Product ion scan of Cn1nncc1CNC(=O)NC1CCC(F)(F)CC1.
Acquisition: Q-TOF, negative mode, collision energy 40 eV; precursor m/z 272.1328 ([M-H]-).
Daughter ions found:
(82.0411 100) "C3H4N3-"
(92.0264 6)
(92.0501 24) "C6H6N-"
(94.0652 6) "C6H8N-"
(112.0540 19)
(120.0305 89) "C4H2N5-"
(135.0547 45)
(140.0517 37) "C7H7FNO-"
(142.0642 10)
(154.0724 17)
(169.0766 9)
(189.0856 10) "C8H11F2N2O-"
